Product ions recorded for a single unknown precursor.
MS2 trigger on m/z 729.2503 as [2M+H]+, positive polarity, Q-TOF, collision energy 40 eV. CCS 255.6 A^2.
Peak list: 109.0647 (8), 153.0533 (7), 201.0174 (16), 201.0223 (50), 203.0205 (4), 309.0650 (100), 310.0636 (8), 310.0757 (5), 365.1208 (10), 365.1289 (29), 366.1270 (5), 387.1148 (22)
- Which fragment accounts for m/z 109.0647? C7H9O+
- Molecular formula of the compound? C16H20N4O4S
- Compound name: N-(1-tert-butyl-4-cyano-1H-pyrazol-3-yl)-2,5-dimethoxybenzene-1-sulfonamide
- Top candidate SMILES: COc1ccc(OC)c(S(=O)(=O)Nc2nn(C(C)(C)C)cc2C#N)c1
